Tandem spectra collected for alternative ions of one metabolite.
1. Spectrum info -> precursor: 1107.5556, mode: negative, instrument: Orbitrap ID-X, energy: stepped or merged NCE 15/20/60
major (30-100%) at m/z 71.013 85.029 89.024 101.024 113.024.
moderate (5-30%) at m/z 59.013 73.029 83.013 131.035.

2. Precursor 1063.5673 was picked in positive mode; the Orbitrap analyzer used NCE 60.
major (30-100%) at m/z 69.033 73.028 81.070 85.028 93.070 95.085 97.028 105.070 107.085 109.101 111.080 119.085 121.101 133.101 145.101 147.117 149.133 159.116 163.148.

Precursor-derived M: 1062.5574 from 1107.5556 as [M+HCOO]-, 1062.5600 from 1063.5673 as [M+H]+.
1. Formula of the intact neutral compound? C52H86O22
2. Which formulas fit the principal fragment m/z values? from the [M+H]+ precursor, 97.028 C5H5O2+; 85.028 C4H5O2+; 81.070 C6H9+; 73.028 C3H5O2+; 69.033 C4H5O+
3. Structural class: Prenol lipids / Triterpenoids
4. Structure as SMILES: C1(OC2OC(CO)C(O)C(O)C2O)C(OC2CCC3(C)C(CCC4(C)C3CCC35OCC6(CCC(C)(C)CC63)C(O)CC45C)C2(C)CO)OCC(OC2OC(CO)C(O)C(O)C2OC2OCC(O)C(O)C2O)C1O
5. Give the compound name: desglucoanagalloside B
6. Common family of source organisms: Primulaceae
